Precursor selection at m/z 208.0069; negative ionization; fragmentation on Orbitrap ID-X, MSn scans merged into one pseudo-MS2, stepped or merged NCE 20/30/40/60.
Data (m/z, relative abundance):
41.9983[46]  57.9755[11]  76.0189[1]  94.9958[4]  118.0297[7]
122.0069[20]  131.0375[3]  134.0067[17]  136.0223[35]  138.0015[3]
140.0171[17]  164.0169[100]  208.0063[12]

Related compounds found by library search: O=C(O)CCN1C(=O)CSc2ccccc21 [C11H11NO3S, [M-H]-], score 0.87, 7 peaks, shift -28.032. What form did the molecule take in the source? [M-H]-. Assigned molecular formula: C9H7NO3S. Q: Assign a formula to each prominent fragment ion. 164.0169 C8H6NOS-; 136.0223 C7H6NS-; 134.0067 C7H4NS-; 122.0069 C6H4NS-; 41.9983 CNO-. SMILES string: O=C1CSc2cc(C(=O)O)ccc2N1.
